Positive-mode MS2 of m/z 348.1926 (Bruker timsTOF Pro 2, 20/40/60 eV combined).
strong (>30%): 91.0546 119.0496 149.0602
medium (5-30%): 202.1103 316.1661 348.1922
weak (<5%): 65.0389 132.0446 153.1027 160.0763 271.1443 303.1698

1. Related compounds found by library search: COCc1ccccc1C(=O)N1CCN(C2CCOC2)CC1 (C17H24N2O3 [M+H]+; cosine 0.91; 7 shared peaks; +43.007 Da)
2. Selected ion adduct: [M+H]+
3. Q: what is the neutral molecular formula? C18H25N3O4
4. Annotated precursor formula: C18H26N3O4+
5. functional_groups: amide, methoxy, tertiary amine, benzene ring, piperazine
6. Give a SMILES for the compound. COCc1ccccc1C(=O)N1CCN(C2(C(N)=O)CCOC2)CC1
